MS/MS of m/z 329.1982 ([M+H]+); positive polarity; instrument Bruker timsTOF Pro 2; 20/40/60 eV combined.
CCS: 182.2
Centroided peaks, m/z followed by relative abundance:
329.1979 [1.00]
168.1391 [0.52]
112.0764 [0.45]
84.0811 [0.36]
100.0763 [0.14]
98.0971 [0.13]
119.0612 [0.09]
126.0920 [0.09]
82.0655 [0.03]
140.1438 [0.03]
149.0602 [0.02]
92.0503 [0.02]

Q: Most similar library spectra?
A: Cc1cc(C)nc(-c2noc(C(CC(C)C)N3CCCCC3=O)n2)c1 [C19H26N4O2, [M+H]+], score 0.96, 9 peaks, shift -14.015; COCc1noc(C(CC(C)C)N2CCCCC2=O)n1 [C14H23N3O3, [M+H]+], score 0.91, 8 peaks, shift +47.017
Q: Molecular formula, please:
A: C18H24N4O2
Q: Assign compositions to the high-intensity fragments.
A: 168.1391 C10H18NO+, 112.0764 C6H10NO+, 84.0811 C5H10N+
Q: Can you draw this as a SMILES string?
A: CC(C)CC(c1nc(Cc2cccnc2)no1)N1CCCCC1=O
